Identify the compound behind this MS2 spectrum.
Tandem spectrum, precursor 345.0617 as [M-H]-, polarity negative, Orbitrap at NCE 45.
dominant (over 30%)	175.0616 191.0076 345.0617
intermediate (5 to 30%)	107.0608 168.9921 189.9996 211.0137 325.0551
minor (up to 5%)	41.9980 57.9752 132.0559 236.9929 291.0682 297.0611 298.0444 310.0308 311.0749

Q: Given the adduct [M-H]-, what is the neutral mass? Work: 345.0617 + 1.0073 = 346.0690 Da.
Mass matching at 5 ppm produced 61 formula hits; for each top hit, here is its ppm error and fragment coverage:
C13H10F4N4O3 +0.2 ppm, 84%
C12H11N8O3P -0.6 ppm, 87%
C11H7FN10O3 +0.9 ppm, 81%
C16H12F2N4OS -2.9 ppm, 98%
Peak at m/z 325.0551: consistent with C16H10FN4OS- from C16H12F2N4OS, impossible for C12H11N8O3P.
Given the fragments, C16H12F2N4OS is the most plausible formula (-2.9 ppm; RDBE 12).
Consistent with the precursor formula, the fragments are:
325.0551 C16H10FN4OS-, loss of hydrogen fluoride (FH)
298.0444 C15H9FN3OS-, loss of CH2FN
211.0137 C9H5F2N2S-, loss of C7H6N2O
191.0076 C9H4FN2S-, loss of C7H7FN2O
189.9996 C9H3FN2S-, loss of C7H8FN2O
132.0559 C7H6N3-, loss of C9H5F2NOS
107.0608 C6H7N2-, loss of C10H4F2N2OS
41.9980 CNO-, loss of C15H11F2N3S; cyanate
Compound: N-[4-(2,4-Difluorophenyl)-1,3-thiazol-2-yl]-5,6-dimethylpyrimidine-4-carboxamide. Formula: C16H12F2N4OS. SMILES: Cc1ncnc(C(=O)Nc2nc(-c3ccc(F)cc3F)cs2)c1C.
